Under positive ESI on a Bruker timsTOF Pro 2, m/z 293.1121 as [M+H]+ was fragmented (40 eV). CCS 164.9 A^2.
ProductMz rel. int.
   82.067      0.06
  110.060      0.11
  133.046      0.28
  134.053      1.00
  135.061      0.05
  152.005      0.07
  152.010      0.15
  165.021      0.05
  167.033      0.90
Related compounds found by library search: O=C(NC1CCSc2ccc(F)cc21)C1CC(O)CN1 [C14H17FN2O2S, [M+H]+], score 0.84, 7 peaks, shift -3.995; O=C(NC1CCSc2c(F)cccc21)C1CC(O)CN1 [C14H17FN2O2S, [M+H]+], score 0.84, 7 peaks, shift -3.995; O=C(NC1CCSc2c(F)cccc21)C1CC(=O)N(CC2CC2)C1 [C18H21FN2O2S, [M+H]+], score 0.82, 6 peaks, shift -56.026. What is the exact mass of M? 292.1046. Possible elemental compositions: C15H17FN2OS (+0.9 ppm), C12H18F2N2O2S (-3.0 ppm), C14H22ClFOS (-5.4 ppm), C17H18ClFO (+6.2 ppm), C11H17FN2O6 (-7.7 ppm); 36 CHNOPSFCl formulas within 10 ppm. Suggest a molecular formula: C15H17FN2OS. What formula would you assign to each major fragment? 167.033 C9H8FS+; 134.053 C9H7F+; 133.046 C9H6F+. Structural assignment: Cc1noc(C)c1CNC1CCSc2c(F)cccc21.
